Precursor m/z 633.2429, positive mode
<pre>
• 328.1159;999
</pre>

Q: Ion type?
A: [2M+Na]+
Q: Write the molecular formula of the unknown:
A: C16H19NO5
Q: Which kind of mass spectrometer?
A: Bruker timsTOF Pro 2
Q: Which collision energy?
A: 60 eV
Q: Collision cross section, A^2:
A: 253.5
